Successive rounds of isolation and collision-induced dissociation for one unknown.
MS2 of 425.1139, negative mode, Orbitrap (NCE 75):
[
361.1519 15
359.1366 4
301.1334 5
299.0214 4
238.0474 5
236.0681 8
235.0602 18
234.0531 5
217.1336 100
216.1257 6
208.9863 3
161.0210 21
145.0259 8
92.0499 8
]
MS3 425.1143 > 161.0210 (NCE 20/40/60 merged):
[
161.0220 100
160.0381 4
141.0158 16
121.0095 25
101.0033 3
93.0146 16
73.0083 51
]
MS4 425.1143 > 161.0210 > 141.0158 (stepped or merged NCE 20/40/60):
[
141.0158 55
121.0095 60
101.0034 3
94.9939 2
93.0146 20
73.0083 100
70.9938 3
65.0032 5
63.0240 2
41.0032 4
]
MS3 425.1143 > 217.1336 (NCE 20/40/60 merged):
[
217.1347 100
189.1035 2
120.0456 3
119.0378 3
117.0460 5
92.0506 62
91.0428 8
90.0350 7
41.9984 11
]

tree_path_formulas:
C20H20F3N2O3S- -(C7H3F3O2S)-> C13H17N2O-
Adduct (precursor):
[M-H]-
What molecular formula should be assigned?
C20H21F3N2O3S
Tentative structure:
O=C(c1ccc(NS(=O)(=O)c2cccc(C(F)(F)F)c2)cc1)N1CCCCCC1
